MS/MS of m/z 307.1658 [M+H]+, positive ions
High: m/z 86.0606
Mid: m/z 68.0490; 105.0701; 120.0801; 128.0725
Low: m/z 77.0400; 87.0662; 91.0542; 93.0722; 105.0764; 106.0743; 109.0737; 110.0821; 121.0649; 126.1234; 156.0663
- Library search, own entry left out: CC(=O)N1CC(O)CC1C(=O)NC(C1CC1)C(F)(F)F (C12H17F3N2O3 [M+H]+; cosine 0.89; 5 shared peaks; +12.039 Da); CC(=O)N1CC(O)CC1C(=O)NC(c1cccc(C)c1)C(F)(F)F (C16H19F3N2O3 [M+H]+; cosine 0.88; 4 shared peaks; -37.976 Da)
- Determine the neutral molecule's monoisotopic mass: 306.1580
- Write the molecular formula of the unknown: C16H22N2O4
- Assign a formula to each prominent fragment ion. 128.0725 C6H10NO2+, 120.0801 C8H10N+, 105.0701 C8H9+, 86.0606 C4H8NO+, 68.0490 C4H6N+
- Which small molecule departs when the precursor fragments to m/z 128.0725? C10H13NO2
- Output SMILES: COCc1ccccc1CNC(=O)C1CC(O)CN1C(C)=O
- Instrument: Bruker timsTOF Pro 2
- Collision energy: 40 eV
- Collision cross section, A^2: 167.5
